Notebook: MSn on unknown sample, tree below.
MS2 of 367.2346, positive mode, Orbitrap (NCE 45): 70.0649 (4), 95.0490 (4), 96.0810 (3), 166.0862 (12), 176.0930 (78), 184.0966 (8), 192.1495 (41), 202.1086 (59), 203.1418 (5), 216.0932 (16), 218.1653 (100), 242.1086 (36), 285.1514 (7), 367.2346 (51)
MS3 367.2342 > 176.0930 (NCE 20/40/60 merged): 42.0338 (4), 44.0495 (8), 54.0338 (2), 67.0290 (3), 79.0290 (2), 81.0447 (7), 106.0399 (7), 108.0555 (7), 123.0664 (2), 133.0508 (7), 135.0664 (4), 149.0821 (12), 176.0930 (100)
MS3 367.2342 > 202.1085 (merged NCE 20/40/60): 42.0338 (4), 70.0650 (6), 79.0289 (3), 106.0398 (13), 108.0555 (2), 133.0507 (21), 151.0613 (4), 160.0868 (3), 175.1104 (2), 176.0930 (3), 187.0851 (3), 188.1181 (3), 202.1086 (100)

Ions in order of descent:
C19H27N8+ -(C11H17N3)-> C8H10N5+
C19H27N8+ -(C9H15N3)-> C10H12N5+
- Precursor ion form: [M+H]+
- Based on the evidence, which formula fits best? C19H26N8
- Structure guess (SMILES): Cc1nc(N2CCN(c3ncnc4ncn(C)c34)CC2)cc(C(C)(C)C)n1
- State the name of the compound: 6-[4-(6-tert-butyl-2-methylpyrimidin-4-yl)piperazin-1-yl]-7-methyl-7H-purine
